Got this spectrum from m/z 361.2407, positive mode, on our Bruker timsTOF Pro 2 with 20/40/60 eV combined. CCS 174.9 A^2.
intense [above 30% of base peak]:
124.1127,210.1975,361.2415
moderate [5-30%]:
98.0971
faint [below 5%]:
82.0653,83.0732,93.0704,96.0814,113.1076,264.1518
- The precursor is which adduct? [M+H]+
- Identify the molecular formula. C20H29FN4O
- Groups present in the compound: tertiary amine; urea; benzene ring; piperidine; piperazine; pyrrolidine; aryl fluoride
- Resolved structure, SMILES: CN1C2CCC1CC(N1CCN(C(=O)NCc3cccc(F)c3)CC1)C2
